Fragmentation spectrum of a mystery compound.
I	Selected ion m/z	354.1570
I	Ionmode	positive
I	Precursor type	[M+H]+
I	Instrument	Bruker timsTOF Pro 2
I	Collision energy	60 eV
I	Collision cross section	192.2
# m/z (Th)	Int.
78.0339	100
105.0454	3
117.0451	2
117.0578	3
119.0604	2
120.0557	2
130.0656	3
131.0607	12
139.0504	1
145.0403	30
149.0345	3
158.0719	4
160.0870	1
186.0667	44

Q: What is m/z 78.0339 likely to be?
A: C5H4N+
Q: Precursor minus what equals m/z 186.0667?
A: C8H12N2O2
Q: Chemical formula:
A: C18H19N5O3
Q: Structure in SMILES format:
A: O(CC)C(=O)c1cc(NC(=O)c2cnn(-c3ccccn3)c2C)cn1C
Q: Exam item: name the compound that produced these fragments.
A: ethyl 1-methyl-4-[5-methyl-1-(pyridin-2-yl)-1H-pyrazole-4-amido]-1H-pyrrole-2-carboxylate
